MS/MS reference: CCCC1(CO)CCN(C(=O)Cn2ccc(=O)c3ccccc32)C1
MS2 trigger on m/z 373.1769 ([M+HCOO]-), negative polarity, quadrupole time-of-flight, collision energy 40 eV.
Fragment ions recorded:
184.0409 100
158.0611 87
144.0455 17
186.0574 16
297.1580 6
327.1692 6
168.0454 2
327.1578 2
